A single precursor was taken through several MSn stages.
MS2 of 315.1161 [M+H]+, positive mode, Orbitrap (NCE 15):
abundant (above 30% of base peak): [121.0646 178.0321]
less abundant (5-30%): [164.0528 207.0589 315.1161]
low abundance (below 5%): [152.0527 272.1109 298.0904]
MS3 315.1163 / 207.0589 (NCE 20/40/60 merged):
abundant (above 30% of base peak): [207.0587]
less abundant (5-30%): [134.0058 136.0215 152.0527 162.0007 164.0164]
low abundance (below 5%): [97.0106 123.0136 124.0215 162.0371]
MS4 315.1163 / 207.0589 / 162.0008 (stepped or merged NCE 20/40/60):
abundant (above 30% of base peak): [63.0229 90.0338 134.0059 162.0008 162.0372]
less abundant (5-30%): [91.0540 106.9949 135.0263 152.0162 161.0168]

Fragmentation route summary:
C17H19N2O2S+, minus C7H8O gives C10H11N2OS+, minus C2H7N gives C8H4NOS+
1. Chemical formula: C17H18N2O2S
2. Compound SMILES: CCn1c(C(=O)NCc2ccccc2OC)cc2sccc21
3. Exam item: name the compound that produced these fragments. 4-ETHYL-N-[(2-METHOXYPHENYL)METHYL]-4H-THIENO[3,2-B]PYRROLE-5-CARBOXAMIDE
